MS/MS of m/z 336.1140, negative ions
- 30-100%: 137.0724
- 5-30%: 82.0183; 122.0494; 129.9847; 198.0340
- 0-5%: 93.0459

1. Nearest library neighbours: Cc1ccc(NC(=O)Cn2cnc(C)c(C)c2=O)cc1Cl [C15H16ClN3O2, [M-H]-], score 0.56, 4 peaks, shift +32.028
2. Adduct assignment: [M-H]-
3. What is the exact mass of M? 337.1209
4. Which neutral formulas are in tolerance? C14H19N5O3S (+1.2 ppm), C11H17F2N5O5 (+4.5 ppm), C10H21F2NO9 (+8.4 ppm), C9H17F2N9OS (-9.5 ppm), C9H23ClF2N5O2P (-9.8 ppm); 60 CHNOPSFCl formulas within 10 ppm
5. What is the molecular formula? C14H19N5O3S
6. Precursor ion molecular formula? C14H18N5O3S-
7. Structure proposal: CN(C)c1ncccc1OC1CCN(S(=O)(=O)c2c[nH]cn2)C1
8. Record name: 3-{[1-(1H-imidazole-4-sulfonyl)pyrrolidin-3-yl]oxy}-N,N-dimethylpyridin-2-amine
9. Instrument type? Bruker timsTOF Pro 2
10. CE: 40 eV
11. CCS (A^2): 178.1
